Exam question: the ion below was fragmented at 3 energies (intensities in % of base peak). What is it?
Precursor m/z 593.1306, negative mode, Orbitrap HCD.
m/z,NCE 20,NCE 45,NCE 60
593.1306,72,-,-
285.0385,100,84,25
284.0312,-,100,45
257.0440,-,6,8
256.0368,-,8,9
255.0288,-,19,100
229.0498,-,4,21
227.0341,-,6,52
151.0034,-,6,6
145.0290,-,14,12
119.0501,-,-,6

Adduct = [M-H]-
Fragments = 284.0312 C15H8O6-; 255.0288 C14H7O5-; 229.0498 C13H9O4-; 227.0341 C13H7O4-; 145.0290 C9H5O2-
Formula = C30H26O13
Np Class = Shikimates and Phenylpropanoids > Flavonoids
Smiles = O=C(C=Cc1ccc(O)cc1)OCC1OC(Oc2c(-c3ccc(O)cc3)oc3cc(O)cc(O)c3c2=O)C(O)C(O)C1O
Name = Tiliroside
